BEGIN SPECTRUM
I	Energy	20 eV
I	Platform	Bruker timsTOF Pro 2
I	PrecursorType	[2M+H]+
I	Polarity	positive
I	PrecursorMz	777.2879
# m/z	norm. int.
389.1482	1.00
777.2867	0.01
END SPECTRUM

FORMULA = C21H19F3N2O2
